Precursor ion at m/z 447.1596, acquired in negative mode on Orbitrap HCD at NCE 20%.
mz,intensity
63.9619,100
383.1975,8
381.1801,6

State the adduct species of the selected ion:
[M-H]-
What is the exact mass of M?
448.1668
Top-ranked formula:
C22H28N2O6S
Give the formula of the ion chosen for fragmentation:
C22H27N2O6S-
Product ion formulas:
383.1975 C22H27N2O4-; 63.9619 O2S-
Give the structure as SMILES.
CCOc1cc(C(=O)Nc2ccc(N3CCCS3(=O)=O)cc2)cc(OCC)c1OCC
